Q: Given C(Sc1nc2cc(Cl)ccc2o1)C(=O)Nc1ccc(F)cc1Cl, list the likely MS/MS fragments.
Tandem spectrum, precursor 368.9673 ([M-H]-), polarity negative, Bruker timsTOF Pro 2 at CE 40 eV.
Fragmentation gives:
> 30 %: 294.984 / 183.963. 5–30 %: 151.990. ≤ 5 %: 259.008 / 167.986 / 165.994.
Ion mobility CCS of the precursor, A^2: 183.5
